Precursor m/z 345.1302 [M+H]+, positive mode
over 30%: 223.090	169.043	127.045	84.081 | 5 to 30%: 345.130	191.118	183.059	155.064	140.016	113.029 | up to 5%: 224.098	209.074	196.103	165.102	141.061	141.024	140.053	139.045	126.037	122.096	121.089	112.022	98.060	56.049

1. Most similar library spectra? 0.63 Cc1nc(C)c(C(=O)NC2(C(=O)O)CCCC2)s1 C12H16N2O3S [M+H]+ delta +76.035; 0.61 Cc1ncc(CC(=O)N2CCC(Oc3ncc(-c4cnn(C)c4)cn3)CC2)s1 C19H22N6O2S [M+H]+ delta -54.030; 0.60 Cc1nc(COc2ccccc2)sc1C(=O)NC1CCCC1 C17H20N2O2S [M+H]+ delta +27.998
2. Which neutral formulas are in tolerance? C15H24N2O3S2 (+0.3 ppm), C11H20F3N4O3P (+1.2 ppm), C12H22F2N2O5S (+3.4 ppm), C8H13F5N10 (-4.5 ppm); 39 CHNOPSFCl formulas within 5 ppm
3. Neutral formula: C15H24N2O3S2
4. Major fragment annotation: 223.090 C11H15N2OS+; 183.059 C8H11N2OS+; 169.043 C7H9N2OS+; 155.064 C7H11N2S+; 140.016 C6H6NOS+; 127.045 C6H9NS+; 113.029 C5H7NS+; 84.081 C5H10N+
5. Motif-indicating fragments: 84.081 = tetrahydropyridinium (piperidine type)
6. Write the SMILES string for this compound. Cc1nc(C)c(C(=O)N2CCC(S(=O)(=O)CC(C)C)CC2)s1
7. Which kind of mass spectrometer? Orbitrap ID-X
8. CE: NCE 45
